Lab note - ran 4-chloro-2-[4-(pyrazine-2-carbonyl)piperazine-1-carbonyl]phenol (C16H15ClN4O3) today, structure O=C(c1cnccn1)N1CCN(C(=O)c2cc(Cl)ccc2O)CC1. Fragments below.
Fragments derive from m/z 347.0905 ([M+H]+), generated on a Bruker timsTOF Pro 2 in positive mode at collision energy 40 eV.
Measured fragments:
strong (>30%): 150.0667 154.9900 193.1089
medium (5-30%): 79.0295 107.0245 126.9950 176.0824
